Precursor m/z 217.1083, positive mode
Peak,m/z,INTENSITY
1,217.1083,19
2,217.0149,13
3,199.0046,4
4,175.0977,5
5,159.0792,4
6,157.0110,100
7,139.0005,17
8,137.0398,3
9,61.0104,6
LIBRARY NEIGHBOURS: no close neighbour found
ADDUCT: [M+H-2H2O]+
FORMULA: C11H16N4O3
SMILES: COCC(=O)N1CCN(C(=O)c2ccn[nH]2)CC1
INSTRUMENT: Orbitrap ID-X
COLLISION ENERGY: NCE 20%
